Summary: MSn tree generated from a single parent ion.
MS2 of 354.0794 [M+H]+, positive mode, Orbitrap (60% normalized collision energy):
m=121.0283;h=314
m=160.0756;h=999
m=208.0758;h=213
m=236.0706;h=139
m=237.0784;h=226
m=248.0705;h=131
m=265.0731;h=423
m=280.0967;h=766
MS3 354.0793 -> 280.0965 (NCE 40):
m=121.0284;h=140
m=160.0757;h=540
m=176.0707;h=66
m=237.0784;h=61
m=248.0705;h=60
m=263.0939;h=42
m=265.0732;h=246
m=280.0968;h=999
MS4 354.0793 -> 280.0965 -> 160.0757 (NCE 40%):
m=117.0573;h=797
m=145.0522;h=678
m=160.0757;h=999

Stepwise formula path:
C19H16NO4S+ -(C2H2OS)-> C17H14NO3+ -(C7H4O2)-> C10H10NO+
Question: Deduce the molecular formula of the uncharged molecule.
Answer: C19H15NO4S
Question: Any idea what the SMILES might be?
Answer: COc1ccc(N2C=C3C(=O)c4ccccc4OC3SCC2=O)cc1
Question: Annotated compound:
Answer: 4-(4-methoxyphenyl)-4,11a-dihydro-6H-chromeno[3,2-f][1,4]thiazepine-3,6(2H)-dione
